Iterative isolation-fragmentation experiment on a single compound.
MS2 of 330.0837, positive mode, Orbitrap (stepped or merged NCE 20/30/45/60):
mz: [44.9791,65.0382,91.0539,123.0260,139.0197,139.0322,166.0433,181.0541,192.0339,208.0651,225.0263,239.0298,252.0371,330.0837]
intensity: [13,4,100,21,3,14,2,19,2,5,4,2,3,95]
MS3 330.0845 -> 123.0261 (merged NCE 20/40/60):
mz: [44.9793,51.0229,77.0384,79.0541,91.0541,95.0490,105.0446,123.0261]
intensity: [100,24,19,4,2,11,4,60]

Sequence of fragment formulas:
C15H16N5S2+ -(C8H9N5S)-> C7H7S+
ADDUCT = [M+H]+
FORMULA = C15H15N5S2
NAME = 4-[3-(benzylsulfanyl)-1H-1,2,4-triazol-1-yl]-6-methyl-2-(methylsulfanyl)pyrimidine
SMILES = CSc1nc(C)cc(-n2cnc(SCc3ccccc3)n2)n1
